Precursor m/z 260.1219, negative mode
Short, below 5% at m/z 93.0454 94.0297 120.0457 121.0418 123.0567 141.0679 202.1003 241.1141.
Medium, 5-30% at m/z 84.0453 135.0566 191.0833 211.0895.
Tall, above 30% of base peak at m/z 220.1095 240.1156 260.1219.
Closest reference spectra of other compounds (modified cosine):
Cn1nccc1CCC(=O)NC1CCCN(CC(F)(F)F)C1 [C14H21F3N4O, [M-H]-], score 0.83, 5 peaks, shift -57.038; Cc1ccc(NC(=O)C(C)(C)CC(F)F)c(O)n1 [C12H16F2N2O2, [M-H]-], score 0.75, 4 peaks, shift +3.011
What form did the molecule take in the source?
[M-H]-
Formula:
C11H17F2N3O2
Which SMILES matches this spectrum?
O=C1CCCN1CC(=O)NC1CNCCC1(F)F
Instrument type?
Bruker timsTOF Pro 2
Which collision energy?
20/40/60 eV combined
Collision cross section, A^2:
157.6
